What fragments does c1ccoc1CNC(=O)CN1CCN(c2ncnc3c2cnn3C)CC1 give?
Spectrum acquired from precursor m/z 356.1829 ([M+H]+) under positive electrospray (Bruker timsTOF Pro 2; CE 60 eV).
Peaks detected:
INTENSE (over 30%)	133.0517 [C6H5N4+], 176.0938 [C8H10N5+], 202.1095 [C10H12N5+]
MODERATE (5 to 30%)	81.0343 [C5H5O+], 149.0828, 150.0789 [C6H8N5+], 174.0782 [C8H8N5+]
FAINT (up to 5%)	187.0855 [C11H11N2O+]
